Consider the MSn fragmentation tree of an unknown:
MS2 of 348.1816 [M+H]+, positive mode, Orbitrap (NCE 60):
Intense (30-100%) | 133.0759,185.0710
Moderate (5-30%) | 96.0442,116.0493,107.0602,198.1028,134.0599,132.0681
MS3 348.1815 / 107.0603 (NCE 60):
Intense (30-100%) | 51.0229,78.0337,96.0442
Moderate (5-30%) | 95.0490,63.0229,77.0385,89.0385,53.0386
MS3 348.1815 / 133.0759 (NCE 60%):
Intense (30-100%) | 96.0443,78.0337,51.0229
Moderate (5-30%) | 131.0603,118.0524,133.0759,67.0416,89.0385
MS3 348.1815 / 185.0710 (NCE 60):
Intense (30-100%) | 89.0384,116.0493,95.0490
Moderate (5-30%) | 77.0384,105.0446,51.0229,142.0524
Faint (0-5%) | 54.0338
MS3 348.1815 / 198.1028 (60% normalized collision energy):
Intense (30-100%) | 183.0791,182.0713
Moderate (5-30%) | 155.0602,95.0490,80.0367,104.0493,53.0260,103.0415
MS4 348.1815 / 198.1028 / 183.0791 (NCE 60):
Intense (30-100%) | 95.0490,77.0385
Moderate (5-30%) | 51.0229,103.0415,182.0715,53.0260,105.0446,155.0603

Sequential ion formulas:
C20H22N5O+, minus C14H15N3O gives C6H7N2+
C20H22N5O+, minus C12H13N3O gives C8H9N2+
C20H22N5O+, minus C9H13N3 gives C11H9N2O+
C20H22N5O+, minus C8H10N2O gives C12H12N3+, minus CH3 gives C11H9N3+
FORMULA: C20H21N5O
SMILES: CN(C(=O)c1cc(-c2ccccc2)nn1C)C1CN(c2ccccn2)C1
